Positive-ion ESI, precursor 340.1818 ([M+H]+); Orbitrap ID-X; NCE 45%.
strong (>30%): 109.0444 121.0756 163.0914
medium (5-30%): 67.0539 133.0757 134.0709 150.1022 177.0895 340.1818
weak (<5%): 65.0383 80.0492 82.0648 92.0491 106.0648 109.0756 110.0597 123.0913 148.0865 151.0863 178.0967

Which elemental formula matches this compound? C20H22FN3O. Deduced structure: Cc1ncc2c(n1)CCN(C(=O)C1(c3cccc(F)c3)CCCC1)C2.
